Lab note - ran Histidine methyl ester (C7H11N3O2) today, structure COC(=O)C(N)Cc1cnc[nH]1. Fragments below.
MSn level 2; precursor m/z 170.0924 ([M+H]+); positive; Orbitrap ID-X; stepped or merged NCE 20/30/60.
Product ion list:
Large, > 30 %: 110.071	170.092 | Medium, 5–30 %: 56.049	83.060	93.044 | Small, ≤ 5 %: 81.044	82.052
